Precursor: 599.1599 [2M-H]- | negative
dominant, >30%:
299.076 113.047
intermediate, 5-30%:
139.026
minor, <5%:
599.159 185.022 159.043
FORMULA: C12H11F3N4O2
FRAGMENTS: 299.076 C12H10F3N4O2-, 185.022 C9H4F3O-, 139.026 C4H3N4O2-, 113.047 C3H5N4O-
SMILES: O=C(Cc1ccc(C(F)(F)F)cc1)NCc1n[nH]c(=O)[nH]1
INSTRUMENT: Bruker timsTOF Pro 2
COLLISION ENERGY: 20/40/60 eV combined
CCS: 224.7
